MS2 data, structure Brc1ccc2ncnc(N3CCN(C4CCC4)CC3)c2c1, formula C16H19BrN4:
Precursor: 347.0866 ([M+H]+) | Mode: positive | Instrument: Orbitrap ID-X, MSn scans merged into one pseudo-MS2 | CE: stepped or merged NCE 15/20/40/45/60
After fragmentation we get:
S (> 30 %) | 249.9973 [C10H9BrN3+] / 347.0863 [C16H20BrN4+]
M (5–30 %) | 44.0494 [C2H6N+] / 55.0540 [C4H7+] / 170.0712 [C10H8N3+] / 171.0790 [C10H9N3+] / 206.9552 [C8H4BrN2+] / 208.9709 [C8H6BrN2+] / 276.0132 [C12H11BrN3+]
W (≤ 5 %) | 130.0525 [C8H6N2+] / 139.1228 [C8H15N2+] / 222.9864
